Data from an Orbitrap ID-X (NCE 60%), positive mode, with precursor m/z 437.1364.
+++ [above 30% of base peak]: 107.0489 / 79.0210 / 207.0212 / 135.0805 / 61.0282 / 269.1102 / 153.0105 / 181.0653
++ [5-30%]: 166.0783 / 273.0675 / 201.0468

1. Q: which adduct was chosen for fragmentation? [M+H]+
2. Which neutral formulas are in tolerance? C22H25ClO7 (+0.6 ppm), C14H22F2N8O2S2 (+3.7 ppm), C22H13FN10 (-4.0 ppm); 135 CHNOPSFCl formulas within 5 ppm
3. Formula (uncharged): C22H25ClO7
4. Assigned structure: CCOc1ccc(Cc2cc(C34OCC(CO)(O3)C(O)C(O)C4O)ccc2Cl)cc1
5. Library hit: Ertugliflozin
